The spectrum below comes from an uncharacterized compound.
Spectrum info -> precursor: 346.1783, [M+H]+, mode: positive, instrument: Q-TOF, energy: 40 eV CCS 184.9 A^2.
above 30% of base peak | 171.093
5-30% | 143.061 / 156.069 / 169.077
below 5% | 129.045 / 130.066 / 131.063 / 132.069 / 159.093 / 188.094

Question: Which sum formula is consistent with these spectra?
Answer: C19H19N7
Question: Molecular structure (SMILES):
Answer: C1CC1n1cnc2c(NCc3nc4ccccc4n3C3CC3)ncnc21
